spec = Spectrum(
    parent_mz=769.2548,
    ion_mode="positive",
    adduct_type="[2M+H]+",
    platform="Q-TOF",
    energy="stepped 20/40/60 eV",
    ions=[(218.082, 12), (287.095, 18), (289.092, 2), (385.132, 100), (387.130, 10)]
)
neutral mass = 384.1241
formula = C21H21ClN2O3
fragments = 385.132 C21H22ClN2O3+, 218.082 C12H12NO3+
smiles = O=C(Nc1cccc(C(=O)N2CCc3cc(Cl)ccc3C2)c1)C1CCCO1
